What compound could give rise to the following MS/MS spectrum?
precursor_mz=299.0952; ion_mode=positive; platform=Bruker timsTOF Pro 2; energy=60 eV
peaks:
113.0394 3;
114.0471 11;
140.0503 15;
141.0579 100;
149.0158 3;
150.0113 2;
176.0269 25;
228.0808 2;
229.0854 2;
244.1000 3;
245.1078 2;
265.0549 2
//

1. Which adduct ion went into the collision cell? [M+H]+
2. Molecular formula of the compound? C17H15ClN2O
3. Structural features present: alcohol, aniline nitrogen, benzene ring, pyridine, aryl chloride
4. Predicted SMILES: N(Cc1cc(Cl)cc2cccnc12)c1cccc(CO)c1
